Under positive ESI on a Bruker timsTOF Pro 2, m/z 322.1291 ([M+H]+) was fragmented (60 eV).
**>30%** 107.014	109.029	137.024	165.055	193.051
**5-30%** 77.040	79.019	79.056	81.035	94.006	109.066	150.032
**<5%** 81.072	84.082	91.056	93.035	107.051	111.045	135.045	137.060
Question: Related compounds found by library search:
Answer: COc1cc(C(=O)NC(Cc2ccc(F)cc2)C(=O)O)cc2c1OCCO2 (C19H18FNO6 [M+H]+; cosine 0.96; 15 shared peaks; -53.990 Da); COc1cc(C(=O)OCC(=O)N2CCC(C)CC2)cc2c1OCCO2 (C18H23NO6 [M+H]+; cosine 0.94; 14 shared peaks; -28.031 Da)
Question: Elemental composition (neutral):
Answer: C16H19NO6
Question: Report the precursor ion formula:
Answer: C16H20NO6+
Question: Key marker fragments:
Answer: 84.082 = tetrahydropyridinium (piperidine type), 77.040 = phenyl
Question: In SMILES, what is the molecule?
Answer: COc1cc(C(=O)N2CCCC(C(=O)O)C2)cc2c1OCCO2
